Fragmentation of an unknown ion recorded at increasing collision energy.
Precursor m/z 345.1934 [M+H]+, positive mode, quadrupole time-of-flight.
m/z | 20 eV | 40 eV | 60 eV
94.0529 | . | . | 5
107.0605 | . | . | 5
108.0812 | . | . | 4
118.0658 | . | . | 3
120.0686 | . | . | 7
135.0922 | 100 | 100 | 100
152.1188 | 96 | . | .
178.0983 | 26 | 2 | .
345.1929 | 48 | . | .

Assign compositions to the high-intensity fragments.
178.0983 C9H12N3O+; 152.1188 C8H14N3+; 135.0922 C8H11N2+
State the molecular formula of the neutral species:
C18H24N4O3
Molecule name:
3-({5H,6H,7H,8H-imidazo[1,2-a]pyridin-2-yl}methyl)-1-[2-(3-methoxyphenoxy)ethyl]urea
Translate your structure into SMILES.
n1c(CNC(=O)NCCOc2cccc(OC)c2)cn2c1CCCC2
